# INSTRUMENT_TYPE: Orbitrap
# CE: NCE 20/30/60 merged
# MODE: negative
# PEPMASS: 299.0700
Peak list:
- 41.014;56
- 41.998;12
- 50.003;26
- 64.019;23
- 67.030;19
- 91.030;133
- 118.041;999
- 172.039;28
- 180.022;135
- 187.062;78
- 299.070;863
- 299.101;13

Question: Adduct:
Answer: [M-H]-
Question: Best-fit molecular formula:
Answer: C15H13ClN4O
Question: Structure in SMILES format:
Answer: CC(NC(=O)c1ccc(Cl)cc1)c1nnc2ccccn12
